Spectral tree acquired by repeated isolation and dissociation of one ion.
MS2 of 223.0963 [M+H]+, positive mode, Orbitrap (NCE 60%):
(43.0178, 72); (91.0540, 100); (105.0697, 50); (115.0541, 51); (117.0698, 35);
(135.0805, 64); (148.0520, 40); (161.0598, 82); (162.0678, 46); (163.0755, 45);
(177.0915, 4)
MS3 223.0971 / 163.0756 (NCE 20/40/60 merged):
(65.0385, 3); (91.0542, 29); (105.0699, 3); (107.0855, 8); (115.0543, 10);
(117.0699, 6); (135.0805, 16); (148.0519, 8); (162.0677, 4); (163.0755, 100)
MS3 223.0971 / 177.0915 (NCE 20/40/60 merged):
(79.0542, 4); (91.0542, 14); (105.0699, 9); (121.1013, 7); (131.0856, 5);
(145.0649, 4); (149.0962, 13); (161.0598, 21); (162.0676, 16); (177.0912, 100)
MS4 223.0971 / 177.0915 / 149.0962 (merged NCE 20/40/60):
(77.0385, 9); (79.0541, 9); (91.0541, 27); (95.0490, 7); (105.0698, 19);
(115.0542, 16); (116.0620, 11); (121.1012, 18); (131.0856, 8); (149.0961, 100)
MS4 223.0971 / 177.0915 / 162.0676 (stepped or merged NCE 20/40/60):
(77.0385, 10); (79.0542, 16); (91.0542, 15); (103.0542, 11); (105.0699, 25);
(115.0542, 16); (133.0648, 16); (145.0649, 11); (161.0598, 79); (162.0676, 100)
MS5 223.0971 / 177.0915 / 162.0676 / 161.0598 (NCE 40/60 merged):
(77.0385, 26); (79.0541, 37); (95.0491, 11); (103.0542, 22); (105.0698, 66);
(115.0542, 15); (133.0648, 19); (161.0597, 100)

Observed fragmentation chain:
C12H15O4+, minus C2H4O2 gives C10H11O2+
C12H15O4+, minus CH2O2 gives C11H13O2+, minus CO gives C10H13O+
C12H15O4+, minus CH2O2 gives C11H13O2+, minus CH3 gives C10H10O2+, minus H gives C10H9O2+
Formula:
C12H14O4
Compound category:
Organoheterocyclic compounds > Azaphilones
Can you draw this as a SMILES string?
CC1=CC2=C(C)C(=O)C(C)(O)C(O)C2=CO1
